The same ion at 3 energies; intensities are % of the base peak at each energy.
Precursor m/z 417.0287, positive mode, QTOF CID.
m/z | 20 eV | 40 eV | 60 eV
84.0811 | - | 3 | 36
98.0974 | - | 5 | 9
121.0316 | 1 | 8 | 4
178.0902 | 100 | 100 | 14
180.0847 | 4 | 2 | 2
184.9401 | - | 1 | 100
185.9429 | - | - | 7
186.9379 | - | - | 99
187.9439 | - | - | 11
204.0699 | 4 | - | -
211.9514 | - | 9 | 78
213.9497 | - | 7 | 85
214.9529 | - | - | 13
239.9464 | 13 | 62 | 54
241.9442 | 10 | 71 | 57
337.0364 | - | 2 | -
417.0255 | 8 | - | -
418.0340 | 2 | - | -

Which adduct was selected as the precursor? [M+H]+
Peak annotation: 239.9464 C9H4BrFNO+; 211.9514 C8H4BrFN+; 178.0902 C7H16NO2S+; 84.0811 C5H10N+
Formula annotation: C16H18BrFN2O3S
SMILES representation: CC(CS(C)(=O)=O)N(C(=O)c1cc2c(F)cc(Br)cc2[nH]1)C1CC1
